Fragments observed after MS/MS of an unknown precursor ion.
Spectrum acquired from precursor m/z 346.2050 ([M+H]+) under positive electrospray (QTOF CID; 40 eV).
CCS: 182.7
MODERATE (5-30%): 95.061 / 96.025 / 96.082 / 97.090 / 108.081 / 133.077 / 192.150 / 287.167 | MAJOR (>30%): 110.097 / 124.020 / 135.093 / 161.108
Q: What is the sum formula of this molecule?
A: C18H24FN5O
Q: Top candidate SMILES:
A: CN(CC1CCCN(C)C1c1ccnn1C)C(=O)c1ccncc1F
